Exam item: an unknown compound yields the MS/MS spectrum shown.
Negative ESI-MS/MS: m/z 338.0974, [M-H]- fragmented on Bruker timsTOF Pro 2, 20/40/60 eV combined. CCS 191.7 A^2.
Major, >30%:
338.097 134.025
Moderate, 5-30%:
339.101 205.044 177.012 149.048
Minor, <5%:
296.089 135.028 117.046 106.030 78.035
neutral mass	339.1041
precursor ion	C18H16N3O2S-
fragments	296.089 C16H14N3OS-; 205.044 C10H9N2OS-; 177.012 C8H5N2OS-; 149.048 C8H7NO2-; 134.025 C7H4NO2-
neutral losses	C2H2O (ketene) to 296.089
formula	C18H17N3O2S
rdbe	12
groups	amide; benzene ring; thiophene; pyrimidine
name	N-(4-{8-thia-4,6-diazatricyclo[7.4.0.0,2,7]trideca-1(9),2,4,6-tetraen-3-yloxy}phenyl)acetamide
smiles	CC(=O)Nc1ccc(Oc2ncnc3sc4c(c23)CCCC4)cc1
